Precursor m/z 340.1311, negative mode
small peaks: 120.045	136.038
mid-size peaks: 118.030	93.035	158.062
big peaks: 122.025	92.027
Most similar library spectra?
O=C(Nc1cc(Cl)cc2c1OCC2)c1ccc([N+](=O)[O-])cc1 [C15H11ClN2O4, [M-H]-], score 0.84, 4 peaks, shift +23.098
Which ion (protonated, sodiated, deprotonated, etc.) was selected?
[M-H]-
Which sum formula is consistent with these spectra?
C18H19N3O4
Best-matching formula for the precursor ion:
C18H18N3O4-
Annotated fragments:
158.062 C10H8NO-; 122.025 C6H4NO2-; 120.045 C7H6NO-; 118.030 C7H4NO-; 93.035 C6H5O-
Detected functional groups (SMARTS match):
amide, methoxy, aniline nitrogen, nitro, benzene ring, pyrrolidine
Canonical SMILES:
COc1ccccc1N1CCC(NC(=O)c2ccc([N+](=O)[O-])cc2)C1
Library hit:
N-[1-(2-methoxyphenyl)pyrrolidin-3-yl]-4-nitrobenzamide
Instrument:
Bruker timsTOF Pro 2
Which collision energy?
60 eV
Collision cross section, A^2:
186.5
